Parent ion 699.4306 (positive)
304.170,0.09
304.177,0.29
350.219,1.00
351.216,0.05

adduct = [2M+H]+
neutral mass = 349.2114
formula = C17H27N5O3
rdbe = 7
smiles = CCOC(=O)c1ncn(C2CCN(C(=O)NC3CCCC3)CC2)c1N
instrument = Bruker timsTOF Pro 2
collision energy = 20/40/60 eV combined
ccs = 277.7
